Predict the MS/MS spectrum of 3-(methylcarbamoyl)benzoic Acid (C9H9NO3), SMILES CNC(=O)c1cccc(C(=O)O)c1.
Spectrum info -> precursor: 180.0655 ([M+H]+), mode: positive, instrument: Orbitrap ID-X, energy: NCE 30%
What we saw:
peak_mz: 58.0284,65.0383,79.0539,105.0332,121.0281,123.0438,139.0388,149.0231,162.0549,180.0656
Relative intensity: 0.36,0.03,0.13,0.04,0.09,0.07,0.05,1.00,0.04,0.18
